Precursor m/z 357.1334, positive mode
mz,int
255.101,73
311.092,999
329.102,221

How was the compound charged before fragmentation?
[M+H]+
Molecular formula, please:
C20H20O6
Label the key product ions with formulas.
329.102 C18H17O6+, 311.092 C18H15O5+, 255.101 C16H15O3+
Which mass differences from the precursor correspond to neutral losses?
C2H4 (ethylene) to 329.102; C2H6O (ethanol) to 311.092
Which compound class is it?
Organoheterocyclic compounds > Benzopyrans > 1-benzopyrans
Molecular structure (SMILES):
CCCc1cc2c(=O)c(-c3ccc(C(=O)OCC)o3)coc2cc1OC
Which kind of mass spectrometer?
Orbitrap ID-X
Collision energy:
NCE 30%
